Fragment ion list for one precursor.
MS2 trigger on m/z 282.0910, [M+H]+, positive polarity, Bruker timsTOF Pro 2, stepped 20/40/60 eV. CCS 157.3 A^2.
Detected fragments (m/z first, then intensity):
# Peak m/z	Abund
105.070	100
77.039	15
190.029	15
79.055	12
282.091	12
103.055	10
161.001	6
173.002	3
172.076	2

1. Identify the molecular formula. C12H15N3O3S
2. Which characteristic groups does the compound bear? aniline nitrogen; sulfonamide; benzene ring
3. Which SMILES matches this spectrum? c1(C)onc(N)c1S(=O)(=O)NCc1ccc(C)cc1
4. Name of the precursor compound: 3-amino-5-methyl-N-[(4-methylphenyl)methyl]-1,2-oxazole-4-sulfonamide
